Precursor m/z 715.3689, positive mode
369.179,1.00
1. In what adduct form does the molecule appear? [2M+Na]+
2. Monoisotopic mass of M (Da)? 346.1893
3. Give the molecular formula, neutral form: C19H26N2O4
4. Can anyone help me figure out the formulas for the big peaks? 369.179 C19H26N2NaO4+
5. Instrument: Bruker timsTOF Pro 2
6. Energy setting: 40 eV
7. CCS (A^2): 271.6
